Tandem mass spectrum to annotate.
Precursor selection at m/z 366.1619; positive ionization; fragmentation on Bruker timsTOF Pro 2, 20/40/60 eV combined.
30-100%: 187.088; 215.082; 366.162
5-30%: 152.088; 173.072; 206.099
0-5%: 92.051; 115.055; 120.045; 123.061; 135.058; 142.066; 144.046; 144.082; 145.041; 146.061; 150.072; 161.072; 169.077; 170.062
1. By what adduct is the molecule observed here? [M+H]+
2. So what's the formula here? C21H20FN3O2
3. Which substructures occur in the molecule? amide; benzene ring; pyrimidine; aryl fluoride
4. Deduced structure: O=C(CCCc1nc2ccccc2c(=O)[nH]1)N1CCc2ccc(F)cc2C1
5. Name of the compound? 2-[4-(7-fluoro-1,2,3,4-tetrahydroisoquinolin-2-yl)-4-oxobutyl]-3,4-dihydroquinazolin-4-one
